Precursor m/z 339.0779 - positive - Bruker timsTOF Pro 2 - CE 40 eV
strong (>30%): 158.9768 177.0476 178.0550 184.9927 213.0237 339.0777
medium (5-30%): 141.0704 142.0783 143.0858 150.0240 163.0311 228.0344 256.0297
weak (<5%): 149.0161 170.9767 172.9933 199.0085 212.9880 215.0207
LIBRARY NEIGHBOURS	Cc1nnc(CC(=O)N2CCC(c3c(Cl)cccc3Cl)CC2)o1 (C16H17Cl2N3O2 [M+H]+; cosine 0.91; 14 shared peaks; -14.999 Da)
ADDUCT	[M+H]+
CANDIDATE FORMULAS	C15H16Cl2N4O (+1.5 ppm), C12H17Cl2FN4O2 (-1.9 ppm), C12H13F3N2O6 (-5.8 ppm); 110 CHNOPSFCl formulas within 10 ppm
FORMULA	C15H16Cl2N4O
PRECURSOR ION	C15H17Cl2N4O+
GROUPS	amide; benzene ring; piperidine; aryl chloride
SMILES	Cn1nncc1C(=O)N1CCC(c2c(Cl)cccc2Cl)CC1
